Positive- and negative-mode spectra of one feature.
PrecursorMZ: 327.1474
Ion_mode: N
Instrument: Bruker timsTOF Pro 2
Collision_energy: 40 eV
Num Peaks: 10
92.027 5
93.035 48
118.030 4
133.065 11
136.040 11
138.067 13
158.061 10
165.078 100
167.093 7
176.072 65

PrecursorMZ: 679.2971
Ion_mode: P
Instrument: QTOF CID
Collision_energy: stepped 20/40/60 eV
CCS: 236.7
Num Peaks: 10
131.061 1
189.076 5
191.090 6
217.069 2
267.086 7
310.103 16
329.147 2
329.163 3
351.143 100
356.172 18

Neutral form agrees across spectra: 328.1547 from 327.1474 as [M-H]-, 328.1539 from 679.2971 as [2M+Na]+.
Deduce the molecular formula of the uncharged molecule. C17H20N4O3
Base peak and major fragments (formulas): from the [2M+Na]+ precursor, 351.143 C17H20N4NaO3+, 191.090 C7H12N4NaO+
Tentative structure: C=CCOc1ccccc1C(=O)NCc1nnc(C2CCOC2)[nH]1
